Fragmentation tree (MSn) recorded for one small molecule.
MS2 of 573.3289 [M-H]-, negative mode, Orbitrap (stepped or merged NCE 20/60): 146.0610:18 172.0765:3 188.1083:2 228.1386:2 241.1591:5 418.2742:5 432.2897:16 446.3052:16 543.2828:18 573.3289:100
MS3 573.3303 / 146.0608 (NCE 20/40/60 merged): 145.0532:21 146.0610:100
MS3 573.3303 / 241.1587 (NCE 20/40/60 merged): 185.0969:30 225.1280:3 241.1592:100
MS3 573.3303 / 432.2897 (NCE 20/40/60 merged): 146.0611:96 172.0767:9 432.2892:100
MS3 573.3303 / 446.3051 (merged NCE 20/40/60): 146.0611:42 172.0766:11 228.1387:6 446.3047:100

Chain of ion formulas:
C33H44F3N2O3-, minus C24H36F3NO2 gives C9H8NO-
C33H44F3N2O3-, minus C16H23F3N2O2 gives C17H21O-
C33H44F3N2O3-, minus C4H6F3NO gives C29H38NO2-
C33H44F3N2O3-, minus C5H5NO3 gives C28H39F3N-
Q: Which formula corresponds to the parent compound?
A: C33H45F3N2O3
Q: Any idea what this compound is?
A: CDDO-dhTFEA
Q: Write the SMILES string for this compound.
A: CC1(C)CCC2(C(=O)NCC(F)(F)F)CCC3(C)C(C(=O)CC4C5(C)C=C(C#N)C(=O)C(C)(C)C5CCC43C)C2C1
